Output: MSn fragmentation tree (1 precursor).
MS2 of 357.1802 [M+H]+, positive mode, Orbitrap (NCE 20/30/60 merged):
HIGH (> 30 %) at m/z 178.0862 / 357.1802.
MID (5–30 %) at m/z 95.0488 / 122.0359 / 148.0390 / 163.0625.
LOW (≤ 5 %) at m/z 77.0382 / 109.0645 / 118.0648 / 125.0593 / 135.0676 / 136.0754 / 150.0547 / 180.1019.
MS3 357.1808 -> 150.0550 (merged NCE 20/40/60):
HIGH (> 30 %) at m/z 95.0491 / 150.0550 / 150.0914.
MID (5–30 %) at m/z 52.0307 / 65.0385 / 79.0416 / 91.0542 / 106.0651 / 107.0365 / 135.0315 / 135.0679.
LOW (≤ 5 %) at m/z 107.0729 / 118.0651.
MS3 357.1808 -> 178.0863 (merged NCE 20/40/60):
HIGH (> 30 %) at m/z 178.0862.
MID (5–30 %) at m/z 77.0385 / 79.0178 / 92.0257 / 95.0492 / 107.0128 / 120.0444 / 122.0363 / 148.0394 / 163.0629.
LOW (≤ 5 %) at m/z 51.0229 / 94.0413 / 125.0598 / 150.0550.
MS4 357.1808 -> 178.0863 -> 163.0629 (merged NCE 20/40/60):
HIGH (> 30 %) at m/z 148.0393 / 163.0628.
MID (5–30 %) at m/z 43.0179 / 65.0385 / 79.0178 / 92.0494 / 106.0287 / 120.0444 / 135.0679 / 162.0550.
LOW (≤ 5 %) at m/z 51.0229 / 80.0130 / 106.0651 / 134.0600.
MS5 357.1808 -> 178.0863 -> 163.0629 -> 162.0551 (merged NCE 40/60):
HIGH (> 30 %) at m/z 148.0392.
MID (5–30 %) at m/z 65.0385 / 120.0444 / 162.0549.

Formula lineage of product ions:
C20H25N2O4+ -(C10H13NO2)-> C10H12NO2+ -(CH3)-> C9H9NO2+ -(H)-> C9H8NO2+
Formula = C20H24N2O4
Smiles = COc1ccc(C(C)=NN=C(C)c2ccc(OC)cc2OC)c(OC)c1
Name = 1-(2,4-dimethoxyphenyl)ethanone [1-(2,4-dimethoxyphenyl)ethylidene]hydrazone
